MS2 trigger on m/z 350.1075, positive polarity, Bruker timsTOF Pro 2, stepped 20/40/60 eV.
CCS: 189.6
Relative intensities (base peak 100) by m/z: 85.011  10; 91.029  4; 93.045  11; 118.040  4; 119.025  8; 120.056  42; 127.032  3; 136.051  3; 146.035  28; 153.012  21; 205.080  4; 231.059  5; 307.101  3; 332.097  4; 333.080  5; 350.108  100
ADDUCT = [M+H]+
FORMULA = C18H15N5OS
GROUPS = amide; benzene ring; pyridine; thiazole
SMILES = Cc1sc(NC(=O)c2ccc3nncn3c2)nc1Cc1ccccc1
